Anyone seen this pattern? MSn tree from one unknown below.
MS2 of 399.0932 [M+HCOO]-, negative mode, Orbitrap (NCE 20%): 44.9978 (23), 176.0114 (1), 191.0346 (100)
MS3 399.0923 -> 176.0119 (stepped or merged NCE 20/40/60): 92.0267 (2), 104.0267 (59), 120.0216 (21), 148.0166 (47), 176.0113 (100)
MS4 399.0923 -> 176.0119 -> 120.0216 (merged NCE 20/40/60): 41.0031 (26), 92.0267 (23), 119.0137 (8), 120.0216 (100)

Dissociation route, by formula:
C17H19O11- -(C8H15O7)-> C9H4O4- -(C2O2)-> C7H4O2-
- Which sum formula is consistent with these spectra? C16H18O9
- Elucidated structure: COc1cc2oc(=O)ccc2cc1OC1OC(CO)C(O)C(O)C1O
- Title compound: Magnolioside
- Where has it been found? Artemisia santolinifolia, Artemisia gmelinii, Artemisia chamaemelifolia, Artemisia capillaris
